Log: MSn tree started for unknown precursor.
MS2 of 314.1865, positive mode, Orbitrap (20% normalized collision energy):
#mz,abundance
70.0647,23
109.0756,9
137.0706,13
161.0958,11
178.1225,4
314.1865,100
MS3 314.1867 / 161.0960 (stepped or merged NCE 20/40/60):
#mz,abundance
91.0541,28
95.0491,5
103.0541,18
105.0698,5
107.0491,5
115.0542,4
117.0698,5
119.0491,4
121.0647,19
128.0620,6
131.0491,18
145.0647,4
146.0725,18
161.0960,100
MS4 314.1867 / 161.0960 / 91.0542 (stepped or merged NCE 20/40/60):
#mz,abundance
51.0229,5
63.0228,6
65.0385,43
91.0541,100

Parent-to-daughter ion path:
C18H24N3O2+, minus C7H11N3O gives C11H13O+, minus C4H6O gives C7H7+
Adduct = [M+H]+
Formula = C18H23N3O2
Smiles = COc1ccc(C2CCCN2C(=O)Cc2c(C)n[nH]c2C)cc1
